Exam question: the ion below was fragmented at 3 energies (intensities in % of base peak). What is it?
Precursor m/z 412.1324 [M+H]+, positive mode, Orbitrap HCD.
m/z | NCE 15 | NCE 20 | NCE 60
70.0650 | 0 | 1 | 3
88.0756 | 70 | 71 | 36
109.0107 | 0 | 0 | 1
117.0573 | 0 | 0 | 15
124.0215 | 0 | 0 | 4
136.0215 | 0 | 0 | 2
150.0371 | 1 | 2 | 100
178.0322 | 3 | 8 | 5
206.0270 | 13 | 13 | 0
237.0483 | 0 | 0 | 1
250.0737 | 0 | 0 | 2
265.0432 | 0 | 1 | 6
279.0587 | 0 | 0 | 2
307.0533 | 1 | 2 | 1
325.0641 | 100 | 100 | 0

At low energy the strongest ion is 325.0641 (C17H13N2O3S+), but at high energy 150.0371 (C8H8NS+) outgrows it.
FRAGMENTS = 325.0641 C17H13N2O3S+, 206.0270 C10H8NO2S+, 150.0371 C8H8NS+, 117.0573 C8H7N+, 88.0756 C4H10NO+
FORMULA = C21H21N3O4S
SMILES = O=C(CN1C(=O)CSc2ccccc21)Nc1ccccc1C(=O)N1CCOCC1
